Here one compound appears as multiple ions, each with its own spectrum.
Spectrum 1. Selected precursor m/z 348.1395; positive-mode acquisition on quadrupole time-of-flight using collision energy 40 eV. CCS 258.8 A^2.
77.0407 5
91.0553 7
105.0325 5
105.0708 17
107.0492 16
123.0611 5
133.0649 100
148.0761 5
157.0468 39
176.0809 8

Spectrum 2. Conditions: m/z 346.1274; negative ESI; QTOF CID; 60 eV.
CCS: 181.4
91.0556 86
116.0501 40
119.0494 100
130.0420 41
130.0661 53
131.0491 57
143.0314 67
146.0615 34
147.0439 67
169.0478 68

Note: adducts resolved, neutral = 347.1322 from 348.1395 as [M+H]+; 347.1347 from 346.1274 as [M-H]-.
{"formula": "C19H19F2NO3", "fragments": "from the [M+H]+ precursor, 157.0468 C8H7F2O+; 148.0761 C9H10NO+; 133.0649 C9H9O+; 107.0492 C7H7O+; 105.0325 C7H5O+", "smiles": "c1ccc2c(c1)CC(O)C2NC(=O)CCc1ccc(OC(F)F)cc1"}
